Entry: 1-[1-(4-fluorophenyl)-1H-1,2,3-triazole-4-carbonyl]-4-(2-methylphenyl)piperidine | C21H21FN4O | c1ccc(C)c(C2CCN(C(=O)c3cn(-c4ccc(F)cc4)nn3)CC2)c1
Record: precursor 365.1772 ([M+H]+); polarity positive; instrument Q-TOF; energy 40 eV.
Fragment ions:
164.0514:100 105.0703:31 162.0361:12 174.1285:6 131.0862:6 136.0562:5 122.0407:5 109.0451:4 146.0412:3 135.0485:2 95.0299:2 134.0409:2
